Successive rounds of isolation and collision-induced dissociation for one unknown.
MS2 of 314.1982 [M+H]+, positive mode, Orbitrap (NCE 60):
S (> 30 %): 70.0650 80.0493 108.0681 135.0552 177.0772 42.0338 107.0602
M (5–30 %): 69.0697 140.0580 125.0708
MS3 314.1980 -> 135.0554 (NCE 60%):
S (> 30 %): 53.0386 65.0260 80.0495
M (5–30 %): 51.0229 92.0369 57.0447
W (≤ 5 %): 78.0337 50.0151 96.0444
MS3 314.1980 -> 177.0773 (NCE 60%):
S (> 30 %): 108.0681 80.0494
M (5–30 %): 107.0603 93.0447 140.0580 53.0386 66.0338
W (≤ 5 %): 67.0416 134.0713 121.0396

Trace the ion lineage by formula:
C17H24N5O+ -(C9H15N)-> C8H9N4O+
What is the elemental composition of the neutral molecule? C17H23N5O. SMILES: CN(c1cc(-c2nc(C3(N)CCC3)no2)ccn1)C1CCCC1.
